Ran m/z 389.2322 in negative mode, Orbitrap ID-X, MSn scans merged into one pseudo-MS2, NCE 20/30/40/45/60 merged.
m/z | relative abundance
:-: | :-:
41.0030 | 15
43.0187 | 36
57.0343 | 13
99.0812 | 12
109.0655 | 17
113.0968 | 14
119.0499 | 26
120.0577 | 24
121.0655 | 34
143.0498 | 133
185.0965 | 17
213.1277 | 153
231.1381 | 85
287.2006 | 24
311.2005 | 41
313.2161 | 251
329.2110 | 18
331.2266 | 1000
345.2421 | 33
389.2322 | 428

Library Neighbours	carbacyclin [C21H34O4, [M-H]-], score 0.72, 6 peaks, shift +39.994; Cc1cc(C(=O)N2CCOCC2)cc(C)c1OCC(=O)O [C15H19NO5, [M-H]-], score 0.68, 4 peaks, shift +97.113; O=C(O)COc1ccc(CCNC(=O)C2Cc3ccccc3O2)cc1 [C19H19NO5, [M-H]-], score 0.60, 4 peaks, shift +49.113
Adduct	[M-H]-
Formula	C23H34O5
Class	Phenoxyacetic acid derivatives
Smiles	C1C(O)C(CCC(O)CCCCC)C2Cc3cccc(OCC(=O)O)c3CC12
Name	Treprostinil
